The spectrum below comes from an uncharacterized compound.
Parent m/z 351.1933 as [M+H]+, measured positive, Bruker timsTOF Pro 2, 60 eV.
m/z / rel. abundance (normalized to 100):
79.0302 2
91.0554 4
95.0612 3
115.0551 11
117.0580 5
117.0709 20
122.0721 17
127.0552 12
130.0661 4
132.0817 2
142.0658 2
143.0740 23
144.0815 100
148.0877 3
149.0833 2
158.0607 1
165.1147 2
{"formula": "C19H22N6O", "smiles": "c12ccccc1cc(CCNC(=O)N1CCN(c3cnccn3)CC1)[nH]2"}
